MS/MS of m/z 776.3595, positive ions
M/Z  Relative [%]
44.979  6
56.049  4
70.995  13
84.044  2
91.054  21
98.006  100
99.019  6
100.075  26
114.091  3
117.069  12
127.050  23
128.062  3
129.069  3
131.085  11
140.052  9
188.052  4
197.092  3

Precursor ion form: [M+H]+. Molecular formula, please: C40H53N7O5S2. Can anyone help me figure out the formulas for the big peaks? 100.075 C5H10NO+; 98.006 C4H4NS+; 91.054 C7H7+. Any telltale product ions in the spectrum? 100.075 = methylene-morpholinium, 91.054 = benzyl/tropylium. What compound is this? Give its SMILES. CC(C)c1nc(CN(C)C(=O)NC(CCN2CCOCC2)C(=O)NC(CCC(Cc2ccccc2)NC(=O)OCc2cncs2)Cc2ccccc2)cs1. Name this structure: Cobicistat. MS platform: Orbitrap ID-X. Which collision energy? 60% (normalized).
